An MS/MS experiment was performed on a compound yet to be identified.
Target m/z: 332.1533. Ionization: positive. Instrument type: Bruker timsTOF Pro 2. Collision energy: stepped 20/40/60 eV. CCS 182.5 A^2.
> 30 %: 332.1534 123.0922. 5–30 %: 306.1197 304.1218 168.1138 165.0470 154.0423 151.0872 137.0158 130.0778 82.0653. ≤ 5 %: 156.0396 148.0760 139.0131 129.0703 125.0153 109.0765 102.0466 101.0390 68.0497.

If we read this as [M+H]+, the neutral should be 332.1533 - 1.0073 = 331.1460 Da.
Taking C18H22ClN3O from the 44 candidates at 10 ppm (+2.7 ppm error, RDBE 9).
Product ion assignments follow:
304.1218 C16H19ClN3O+, loss of ethylene (C2H4)
151.0872 C8H11N2O+, loss of C10H12ClN
137.0158 C8H6Cl+, loss of C10H17N3O
123.0922 C7H11N2+, loss of C11H12ClNO
82.0653 C5H8N+, loss of C13H15ClN2O
Portions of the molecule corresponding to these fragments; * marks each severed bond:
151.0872 *C(=O)Cc1c(C)nn(C)c1C
123.0922 *Cc1c(C)nn(C)c1C
Candidate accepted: Cc1nn(C)c(C)c1CC(=O)NC1(c2ccc(Cl)cc2)CCC1, C18H22ClN3O.
